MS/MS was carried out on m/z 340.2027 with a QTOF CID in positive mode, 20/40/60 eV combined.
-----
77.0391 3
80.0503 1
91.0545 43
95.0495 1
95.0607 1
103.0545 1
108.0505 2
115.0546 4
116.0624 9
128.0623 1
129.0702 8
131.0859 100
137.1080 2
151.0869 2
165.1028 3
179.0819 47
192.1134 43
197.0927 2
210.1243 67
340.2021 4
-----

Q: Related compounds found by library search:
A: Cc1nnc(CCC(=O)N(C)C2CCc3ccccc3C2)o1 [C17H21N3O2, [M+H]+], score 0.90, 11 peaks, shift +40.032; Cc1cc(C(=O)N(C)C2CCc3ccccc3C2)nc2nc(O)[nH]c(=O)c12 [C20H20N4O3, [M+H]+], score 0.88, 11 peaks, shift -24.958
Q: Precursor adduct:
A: [M+H]+
Q: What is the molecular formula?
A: C20H25N3O2
Q: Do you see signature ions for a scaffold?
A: 91.0545 = benzyl/tropylium, 77.0391 = phenyl
Q: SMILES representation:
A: CCc1n[nH]c(=O)c(C(=O)N(C)C2CCc3ccccc3C2)c1CC
